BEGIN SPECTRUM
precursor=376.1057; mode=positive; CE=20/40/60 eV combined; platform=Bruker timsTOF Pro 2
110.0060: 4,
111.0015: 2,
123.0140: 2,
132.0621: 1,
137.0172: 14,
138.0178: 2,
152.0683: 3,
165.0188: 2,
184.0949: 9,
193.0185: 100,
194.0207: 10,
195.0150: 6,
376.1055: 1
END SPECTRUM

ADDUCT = [M+H]+
FORMULA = C14H16F3N5O2S
PRECURSOR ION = C14H17F3N5O2S+
NAME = 4-methoxy-N-[3-(1,3-thiazol-2-yl)-1H-pyrazol-4-yl]-4-(trifluoromethyl)piperidine-1-carboxamide
SMILES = COC1(C(F)(F)F)CCN(C(=O)Nc2c[nH]nc2-c2nccs2)CC1
